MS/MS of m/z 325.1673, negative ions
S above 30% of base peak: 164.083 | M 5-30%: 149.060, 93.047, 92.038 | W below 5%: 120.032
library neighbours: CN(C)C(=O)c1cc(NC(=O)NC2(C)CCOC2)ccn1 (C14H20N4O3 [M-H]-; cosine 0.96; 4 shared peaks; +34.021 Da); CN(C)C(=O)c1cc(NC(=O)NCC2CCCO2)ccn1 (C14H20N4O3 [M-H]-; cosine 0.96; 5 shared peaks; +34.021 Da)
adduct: [M-H]-
formula: C18H22N4O2
fragments: 164.083 C8H10N3O-; 120.032 C6H4N2O-; 93.047 C5H5N2-; 92.038 C5H4N2-
groups: amide, urea, benzene ring, pyridine
smiles: CCc1ccccc1CNC(=O)Nc1ccnc(C(=O)N(C)C)c1
instrument: Bruker timsTOF Pro 2
collision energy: 40 eV
ccs: 190.2
